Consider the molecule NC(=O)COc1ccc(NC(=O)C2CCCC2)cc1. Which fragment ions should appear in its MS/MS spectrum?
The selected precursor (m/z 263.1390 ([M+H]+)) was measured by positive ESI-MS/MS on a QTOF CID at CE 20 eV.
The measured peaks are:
tall [> 30 %]:
122.0605 [C7H8NO+] 218.1184 [C13H16NO2+] 263.1395 [C14H19N2O3+]
medium [5–30 %]:
69.0699 [C5H9+] 94.0652 [C6H8N+] 97.0649 [C6H9O+] 108.0444 [C6H6NO+] 109.0525 [C6H7NO+] 205.1096 [C12H15NO2+] 206.1180 [C12H16NO2+] 246.1132 [C14H16NO3+]
short [≤ 5 %]:
150.0554 [C8H8NO2+] 190.1234 [C12H16NO+]
